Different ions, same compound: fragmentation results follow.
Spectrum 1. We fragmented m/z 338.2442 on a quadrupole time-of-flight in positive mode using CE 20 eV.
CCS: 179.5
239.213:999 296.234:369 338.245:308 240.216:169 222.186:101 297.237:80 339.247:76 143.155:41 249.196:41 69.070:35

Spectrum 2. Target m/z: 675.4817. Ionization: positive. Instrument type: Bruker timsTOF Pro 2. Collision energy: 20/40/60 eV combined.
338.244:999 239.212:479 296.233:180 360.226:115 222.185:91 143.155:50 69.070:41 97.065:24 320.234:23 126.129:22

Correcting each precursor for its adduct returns 337.2369 from 338.2442 as [M+H]+; 337.2372 from 675.4817 as [2M+H]+.
Formula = C18H31N3O3
Fragments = from the [2M+H]+ precursor, 338.244 C18H32N3O3+, 296.233 C16H30N3O2+, 239.212 C14H27N2O+, 222.185 C14H24NO+, 143.155 C8H19N2+
Smiles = CC(=O)NCC(=O)NCC1CCC(CNC(=O)C2(C)CCC2)CC1
